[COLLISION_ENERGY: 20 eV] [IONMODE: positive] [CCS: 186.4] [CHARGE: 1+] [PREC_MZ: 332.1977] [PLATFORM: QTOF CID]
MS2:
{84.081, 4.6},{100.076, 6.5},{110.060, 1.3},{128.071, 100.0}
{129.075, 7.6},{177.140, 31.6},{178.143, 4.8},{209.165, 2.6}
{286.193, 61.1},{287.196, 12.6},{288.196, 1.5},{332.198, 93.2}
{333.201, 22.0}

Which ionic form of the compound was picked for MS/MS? [M+H]+
Give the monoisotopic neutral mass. 331.1896
Provide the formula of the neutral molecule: C18H25N3O3
Annotated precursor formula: C18H26N3O3+
Which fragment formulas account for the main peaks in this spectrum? 286.193 C17H24N3O+; 177.140 C11H17N2+; 128.071 C6H10NO2+; 100.076 C5H10NO+; 84.081 C5H10N+
SMILES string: Cc1cccc(N2CCN(C(=O)CN3CCCC3C(=O)O)CC2)c1
